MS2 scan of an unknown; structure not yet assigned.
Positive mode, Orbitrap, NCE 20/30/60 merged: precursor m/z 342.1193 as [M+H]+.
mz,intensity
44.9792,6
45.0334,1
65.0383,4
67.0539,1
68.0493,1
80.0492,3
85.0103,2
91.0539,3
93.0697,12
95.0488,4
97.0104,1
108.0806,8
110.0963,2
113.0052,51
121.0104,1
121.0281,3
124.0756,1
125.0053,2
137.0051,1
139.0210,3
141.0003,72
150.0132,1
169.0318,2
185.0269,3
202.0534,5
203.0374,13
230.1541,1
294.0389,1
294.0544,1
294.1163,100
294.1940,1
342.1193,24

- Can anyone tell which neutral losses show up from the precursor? CH4S (methanethiol) to 294.1163
- From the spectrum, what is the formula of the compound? C16H23NO3S2
- Translate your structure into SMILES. CCOc1ccccc1S(=O)(=O)N1C2CCC1CC(SC)C2
